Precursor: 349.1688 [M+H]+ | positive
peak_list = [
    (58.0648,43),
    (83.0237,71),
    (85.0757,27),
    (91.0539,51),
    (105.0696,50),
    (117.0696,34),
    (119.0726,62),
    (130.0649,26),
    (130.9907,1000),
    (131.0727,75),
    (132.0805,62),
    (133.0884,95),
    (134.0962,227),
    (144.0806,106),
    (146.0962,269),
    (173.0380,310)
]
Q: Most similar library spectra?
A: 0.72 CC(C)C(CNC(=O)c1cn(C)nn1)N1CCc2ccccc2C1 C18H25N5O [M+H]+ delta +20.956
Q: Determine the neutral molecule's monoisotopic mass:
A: 348.1620
Q: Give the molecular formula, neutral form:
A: C17H24N4O2S
Q: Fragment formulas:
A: 173.0380 C6H9N2O2S+; 146.0962 C10H12N+; 144.0806 C10H10N+; 134.0962 C9H12N+; 133.0884 C9H11N+; 131.0727 C9H9N+; 130.9907 C3H3N2O2S+; 119.0726 C8H9N+
Q: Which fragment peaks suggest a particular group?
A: 91.0539 = benzyl/tropylium
Q: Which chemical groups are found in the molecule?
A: tertiary amine; sulfonamide; benzene ring; piperazine; pyrazole
Q: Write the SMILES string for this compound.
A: CC(C)n1cc(S(=O)(=O)N2CCN(C)CC2c2ccccc2)cn1
Q: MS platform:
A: Orbitrap ID-X
Q: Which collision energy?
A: NCE 60
